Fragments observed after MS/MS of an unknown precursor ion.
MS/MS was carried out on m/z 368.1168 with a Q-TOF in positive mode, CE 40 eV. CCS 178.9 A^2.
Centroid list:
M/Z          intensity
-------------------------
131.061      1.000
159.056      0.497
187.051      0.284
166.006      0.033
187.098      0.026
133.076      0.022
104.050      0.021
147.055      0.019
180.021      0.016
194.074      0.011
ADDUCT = [M+H]+
FRAGMENTS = 187.051 C10H7N2O2+, 166.006 C8H5ClNO+, 159.056 C9H7N2O+, 131.061 C8H7N2+
FORMULA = C20H18ClN3O2
GROUPS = amide, benzene ring, aryl chloride
SMILES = O=C(Cn1c(=O)cnc2ccccc21)N1CCCCc2cc(Cl)ccc21
NAME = 1-[2-(7-chloro-2,3,4,5-tetrahydro-1H-1-benzazepin-1-yl)-2-oxoethyl]-1,2-dihydroquinoxalin-2-one
